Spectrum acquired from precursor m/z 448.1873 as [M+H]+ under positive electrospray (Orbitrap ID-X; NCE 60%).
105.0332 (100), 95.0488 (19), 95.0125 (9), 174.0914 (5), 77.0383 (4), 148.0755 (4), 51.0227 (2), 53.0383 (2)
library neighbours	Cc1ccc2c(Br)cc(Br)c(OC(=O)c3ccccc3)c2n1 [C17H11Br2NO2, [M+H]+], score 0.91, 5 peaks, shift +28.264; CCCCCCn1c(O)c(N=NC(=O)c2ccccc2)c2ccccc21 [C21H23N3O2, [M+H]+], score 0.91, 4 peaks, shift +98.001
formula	C25H25N3O5
diagnostic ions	105.0332 = benzoyl; 77.0383 = phenyl
smiles	CCOC(=O)c1ccc(N2CCN(C(=O)c3ccccc3)CC2)c(NC(=O)c2ccco2)c1
